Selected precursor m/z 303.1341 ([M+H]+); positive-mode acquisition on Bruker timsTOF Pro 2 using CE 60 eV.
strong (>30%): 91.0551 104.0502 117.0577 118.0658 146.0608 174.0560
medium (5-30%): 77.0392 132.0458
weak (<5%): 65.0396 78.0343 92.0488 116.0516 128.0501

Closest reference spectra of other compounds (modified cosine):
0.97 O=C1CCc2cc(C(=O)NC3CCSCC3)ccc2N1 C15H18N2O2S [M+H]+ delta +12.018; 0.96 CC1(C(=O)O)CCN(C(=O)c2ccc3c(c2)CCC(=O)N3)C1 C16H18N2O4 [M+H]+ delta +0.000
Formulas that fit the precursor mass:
C16H18N2O4 (+0.6 ppm), C9H23FN4O2S2 (+7.2 ppm), C14H15FN6O (-7.7 ppm), C14H17F3N2O2 (+8.6 ppm); 41 CHNOPSFCl formulas within 10 ppm
Formula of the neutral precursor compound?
C16H18N2O4
Fragment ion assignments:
118.0658 C8H8N+; 117.0577 C8H7N+; 91.0551 C7H7+
Which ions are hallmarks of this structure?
91.0551 = benzyl/tropylium, 77.0392 = phenyl
Structure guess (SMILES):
O=C(O)CCN(C(=O)c1ccc2c(c1)CCC(=O)N2)C1CC1
